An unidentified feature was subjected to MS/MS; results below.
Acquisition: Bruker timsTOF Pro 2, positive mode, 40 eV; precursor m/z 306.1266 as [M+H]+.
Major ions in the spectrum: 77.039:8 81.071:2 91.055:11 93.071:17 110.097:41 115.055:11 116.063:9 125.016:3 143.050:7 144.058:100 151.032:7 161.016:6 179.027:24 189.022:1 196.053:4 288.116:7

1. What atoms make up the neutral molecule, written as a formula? C17H20ClNO2
2. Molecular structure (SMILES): c1cc(Cl)cc(C2CC2C(=O)N2CCC3CCC(O)C32)c1
